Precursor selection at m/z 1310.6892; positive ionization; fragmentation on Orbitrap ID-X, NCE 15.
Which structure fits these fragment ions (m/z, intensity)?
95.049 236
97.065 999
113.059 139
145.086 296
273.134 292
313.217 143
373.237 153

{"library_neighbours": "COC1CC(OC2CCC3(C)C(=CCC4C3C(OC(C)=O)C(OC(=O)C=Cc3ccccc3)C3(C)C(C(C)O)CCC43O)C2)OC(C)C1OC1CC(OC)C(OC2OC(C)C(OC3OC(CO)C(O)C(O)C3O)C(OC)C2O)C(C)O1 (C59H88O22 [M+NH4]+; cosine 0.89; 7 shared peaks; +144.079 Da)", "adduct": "[M+NH4]+", "formula": "C66H100O25", "groups": "ester, ketone, alcohol, methoxy, glycoside, benzene ring, steroid-type tetracycle", "smiles": "COC1CC(OC2CCC3(C)C(CCC4C3C(OC(C)=O)C(OC(=O)C=Cc3ccccc3)C3(C)C(C(C)=O)CCC43O)C2)OC(C)C1OC1CC(OC)C(OC2CC(OC)C(OC3OC(C)C(OC4OC(CO)C(O)C(O)C4O)C(OC)C3O)C(C)O2)C(C)O1"}
